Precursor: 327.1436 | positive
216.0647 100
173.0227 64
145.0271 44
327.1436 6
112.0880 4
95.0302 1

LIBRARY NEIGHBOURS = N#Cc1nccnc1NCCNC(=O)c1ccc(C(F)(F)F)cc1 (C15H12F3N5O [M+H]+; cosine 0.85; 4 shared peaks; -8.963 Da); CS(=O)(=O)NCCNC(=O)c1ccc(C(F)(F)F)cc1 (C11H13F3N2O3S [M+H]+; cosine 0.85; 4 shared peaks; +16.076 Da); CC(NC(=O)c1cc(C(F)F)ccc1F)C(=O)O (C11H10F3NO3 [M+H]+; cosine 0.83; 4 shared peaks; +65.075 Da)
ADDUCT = [M+H]+
CANDIDATE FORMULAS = C15H17F3N4O (+2.7 ppm), C9H19FN6O6 (+4.0 ppm), C12H24ClFN4OS (+6.1 ppm), C10H20F2N6O2S (+8.2 ppm); 47 CHNOPSFCl formulas within 10 ppm
FORMULA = C15H17F3N4O
FRAGMENTS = 216.0647 C10H9F3NO+, 173.0227 C8H4F3O+, 145.0271 C7H4F3+
SMILES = CC(C)c1nncn1CCNC(=O)c1ccc(C(F)(F)F)cc1
INSTRUMENT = Bruker timsTOF Pro 2
COLLISION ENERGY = stepped 20/40/60 eV
CCS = 175.8
